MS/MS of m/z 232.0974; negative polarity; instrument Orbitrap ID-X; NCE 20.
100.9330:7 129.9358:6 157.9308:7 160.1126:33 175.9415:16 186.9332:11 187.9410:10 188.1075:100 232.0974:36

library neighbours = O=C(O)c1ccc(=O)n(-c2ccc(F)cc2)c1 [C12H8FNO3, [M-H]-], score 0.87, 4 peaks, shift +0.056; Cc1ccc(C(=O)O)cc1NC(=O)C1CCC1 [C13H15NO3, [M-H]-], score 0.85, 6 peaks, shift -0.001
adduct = [M-H]-
neutral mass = 233.1052
formula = C13H15NO3
fragments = 188.1075 C12H14NO-, 160.1126 C11H14N-
name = 1-(3,4-dimethylphenyl)-2-oxopyrrolidine-3-carboxylic acid
smiles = Cc1ccc(N2CCC(C(=O)O)C2=O)cc1C
